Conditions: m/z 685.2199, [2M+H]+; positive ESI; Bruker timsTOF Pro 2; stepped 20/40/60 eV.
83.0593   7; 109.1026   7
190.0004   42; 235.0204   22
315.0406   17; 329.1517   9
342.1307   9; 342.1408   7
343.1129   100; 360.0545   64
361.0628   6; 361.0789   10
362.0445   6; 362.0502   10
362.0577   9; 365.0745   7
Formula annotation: C15H22N2O3S2. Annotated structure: CC(NS(=O)(=O)c1cccs1)C(=O)NCCC1=CCCCC1.
